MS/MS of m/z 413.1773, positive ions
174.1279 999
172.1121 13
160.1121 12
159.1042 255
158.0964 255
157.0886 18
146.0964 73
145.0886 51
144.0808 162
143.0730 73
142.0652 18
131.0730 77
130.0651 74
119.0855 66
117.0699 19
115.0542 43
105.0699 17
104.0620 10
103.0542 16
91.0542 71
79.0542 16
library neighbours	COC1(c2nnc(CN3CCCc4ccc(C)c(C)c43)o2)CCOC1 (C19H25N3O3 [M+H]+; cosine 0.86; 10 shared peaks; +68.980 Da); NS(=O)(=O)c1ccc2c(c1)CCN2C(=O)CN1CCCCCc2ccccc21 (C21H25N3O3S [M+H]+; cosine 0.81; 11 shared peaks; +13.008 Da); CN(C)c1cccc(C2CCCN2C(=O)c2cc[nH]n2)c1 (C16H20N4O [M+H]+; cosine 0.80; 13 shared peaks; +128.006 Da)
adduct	[M]+
neutral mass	413.1773
formula	C22H27N3O3S
diagnostic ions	91.0542 = benzyl/tropylium
smiles	Cc1cc(C)c2c(c1)N(CC(=O)N1c3ccc(S(N)(=O)=O)cc3CC1C)CCC2
instrument	Orbitrap ID-X, MSn scans merged into one pseudo-MS2
collision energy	NCE 15/20/40/60 merged
